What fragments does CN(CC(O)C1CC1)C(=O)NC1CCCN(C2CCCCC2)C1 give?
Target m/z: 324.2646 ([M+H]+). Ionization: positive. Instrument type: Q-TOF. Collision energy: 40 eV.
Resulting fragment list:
high (> 30 %):
166.1596 / 84.0807 / 209.1654 / 127.0869
mid (5–30 %):
98.0966 / 83.0855 / 225.1598 / 141.1028
Ion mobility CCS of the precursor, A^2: 188.9
